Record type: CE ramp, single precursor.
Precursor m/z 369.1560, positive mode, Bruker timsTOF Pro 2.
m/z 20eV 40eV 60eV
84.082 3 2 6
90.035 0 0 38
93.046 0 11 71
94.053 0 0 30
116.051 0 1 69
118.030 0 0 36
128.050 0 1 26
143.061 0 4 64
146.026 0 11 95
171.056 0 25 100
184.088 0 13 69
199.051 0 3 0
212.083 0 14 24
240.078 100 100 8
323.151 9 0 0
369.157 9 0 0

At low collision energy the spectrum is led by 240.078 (C13H10N3O2+); at high energy, 171.056 (C10H7N2O+) takes over.
adduct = [M+H]+
fragments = 240.078 C13H10N3O2+; 212.083 C12H10N3O+; 184.088 C11H10N3+; 171.056 C10H7N2O+; 146.026 C8H4NO2+; 143.061 C9H7N2+; 128.050 C9H6N+; 118.030 C7H4NO+
formula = C19H20N4O4
smiles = Cc1nccc(C(=O)Nc2cccc(C(=O)N3CCCCC3C(=O)O)c2)n1
